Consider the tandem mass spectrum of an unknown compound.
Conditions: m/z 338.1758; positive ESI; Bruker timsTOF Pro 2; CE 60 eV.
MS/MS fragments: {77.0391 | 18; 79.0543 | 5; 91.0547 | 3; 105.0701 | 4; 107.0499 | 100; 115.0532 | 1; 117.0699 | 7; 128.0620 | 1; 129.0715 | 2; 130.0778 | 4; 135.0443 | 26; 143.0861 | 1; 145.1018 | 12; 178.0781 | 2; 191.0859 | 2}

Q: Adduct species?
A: [M+H]+
Q: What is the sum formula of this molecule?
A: C21H23NO3
Q: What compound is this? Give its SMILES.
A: CN(Cc1ccc(C(=O)O)cc1)C(=O)Cc1ccc2c(c1)CCCC2
